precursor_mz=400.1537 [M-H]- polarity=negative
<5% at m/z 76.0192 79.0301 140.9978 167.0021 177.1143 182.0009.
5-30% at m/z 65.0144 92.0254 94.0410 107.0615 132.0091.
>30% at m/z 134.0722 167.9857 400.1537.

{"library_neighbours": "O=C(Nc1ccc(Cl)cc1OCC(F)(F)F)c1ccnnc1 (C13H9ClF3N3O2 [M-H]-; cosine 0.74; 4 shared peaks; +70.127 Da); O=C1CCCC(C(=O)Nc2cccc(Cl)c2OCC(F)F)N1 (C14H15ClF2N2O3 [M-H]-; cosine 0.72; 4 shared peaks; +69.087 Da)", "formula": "C20H24ClN5O2", "fragments": "167.9857 C7H3ClNO2-; 134.0722 C7H8N3-; 132.0091 C7H2NO2-; 107.0615 C6H7N2-; 92.0254 C4H2N3-", "smiles": "COc1ccc(Cl)cc1NC(=O)N1CCC(N(c2ccncn2)C2CC2)CC1", "instrument": "Orbitrap ID-X, MSn scans merged into one pseudo-MS2", "collision_energy": "stepped or merged NCE 20/40/45/60"}
